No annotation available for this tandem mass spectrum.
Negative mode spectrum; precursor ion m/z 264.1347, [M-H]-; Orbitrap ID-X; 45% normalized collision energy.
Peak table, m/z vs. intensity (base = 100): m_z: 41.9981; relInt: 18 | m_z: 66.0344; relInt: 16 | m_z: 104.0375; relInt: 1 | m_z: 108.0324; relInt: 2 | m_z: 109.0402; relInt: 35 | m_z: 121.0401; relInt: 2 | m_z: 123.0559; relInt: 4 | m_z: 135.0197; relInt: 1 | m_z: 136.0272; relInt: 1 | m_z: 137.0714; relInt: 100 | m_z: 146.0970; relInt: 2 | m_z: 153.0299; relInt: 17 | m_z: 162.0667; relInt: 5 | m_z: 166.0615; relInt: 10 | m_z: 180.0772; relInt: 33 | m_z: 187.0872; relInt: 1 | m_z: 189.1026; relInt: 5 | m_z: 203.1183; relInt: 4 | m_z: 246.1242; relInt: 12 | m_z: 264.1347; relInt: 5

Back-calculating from [M-H]-, 264.1347 + 1.0073 yields a neutral mass of 265.1420 Da.
Formula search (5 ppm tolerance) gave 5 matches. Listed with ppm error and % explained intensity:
C8H20ClN7O +0.7 ppm, 27%
C7H20N7O2P +1.4 ppm, 82%
C11H21F2N3S -1.7 ppm, 12%
C13H19N3O3 -2.5 ppm, 100%
C13H22ClF2N +4.1 ppm, 6%
Formula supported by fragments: C13H19N3O3, -2.5 ppm, RDBE 6.
Fragment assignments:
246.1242 C13H16N3O2-, loss of water (H2O)
189.1026 C11H13N2O-, loss of C2H5NO2
180.0772 C8H10N3O2-, loss of C5H8O
166.0615 C7H8N3O2-, loss of C6H10O
162.0667 C8H8N3O-, loss of C5H10O2
137.0714 C7H9N2O-, loss of C6H9NO2
109.0402 C5H5N2O-, loss of C8H13NO2
66.0344 C4H4N-, loss of C9H14N2O3
41.9981 CNO-, loss of C12H18N2O2; cyanate
Conclusion: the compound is CN(CC1(O)CCCC1)C(=O)c1cc(C(N)=O)c[nH]1, formula C13H19N3O3.
